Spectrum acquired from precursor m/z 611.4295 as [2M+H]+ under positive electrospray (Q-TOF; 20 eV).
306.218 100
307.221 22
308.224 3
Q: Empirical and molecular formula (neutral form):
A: C17H27N3O2
